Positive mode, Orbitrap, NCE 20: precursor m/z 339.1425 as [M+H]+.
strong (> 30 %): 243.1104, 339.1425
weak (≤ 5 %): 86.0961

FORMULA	C16H17F3N4O
SMILES	FC(F)(F)c1cc(N2CCC(COc3cnccn3)CC2)ccn1
